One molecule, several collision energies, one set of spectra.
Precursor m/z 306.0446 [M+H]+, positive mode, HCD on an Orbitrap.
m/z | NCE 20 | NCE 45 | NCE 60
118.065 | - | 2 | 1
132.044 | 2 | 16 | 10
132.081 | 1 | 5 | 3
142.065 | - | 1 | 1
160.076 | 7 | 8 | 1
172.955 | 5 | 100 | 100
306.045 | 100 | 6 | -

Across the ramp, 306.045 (C16H14Cl2NO+) is the base peak at the low end and 172.955 (C7H3Cl2O+) at the high end.
Q: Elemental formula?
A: C16H13Cl2NO
Q: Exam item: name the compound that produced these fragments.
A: 1-(2,6-dichlorobenzoyl)-1,2,3,4-tetrahydroquinoline
Q: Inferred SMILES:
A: O=C(c1c(Cl)cccc1Cl)N1CCCc2ccccc21
